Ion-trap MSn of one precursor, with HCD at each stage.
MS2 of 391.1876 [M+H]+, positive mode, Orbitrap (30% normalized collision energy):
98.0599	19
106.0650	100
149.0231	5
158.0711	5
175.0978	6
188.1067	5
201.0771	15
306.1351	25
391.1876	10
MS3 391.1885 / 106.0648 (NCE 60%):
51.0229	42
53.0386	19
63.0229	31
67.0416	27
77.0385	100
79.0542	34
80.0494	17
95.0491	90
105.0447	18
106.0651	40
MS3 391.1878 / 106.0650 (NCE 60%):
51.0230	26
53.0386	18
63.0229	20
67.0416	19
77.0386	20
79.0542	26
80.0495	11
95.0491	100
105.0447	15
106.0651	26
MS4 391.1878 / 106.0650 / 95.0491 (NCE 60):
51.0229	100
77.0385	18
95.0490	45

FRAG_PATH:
C21H23N6O2+, minus C14H15N5O2 gives C7H8N+
C21H23N6O2+, minus C14H15N5O2 gives C7H8N+
Deduce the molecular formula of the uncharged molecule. C21H22N6O2. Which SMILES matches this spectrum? c1(CN2CCCC2=O)ccc(NC(=O)NCc2ccc(-n3ccnc3)nc2)cc1.
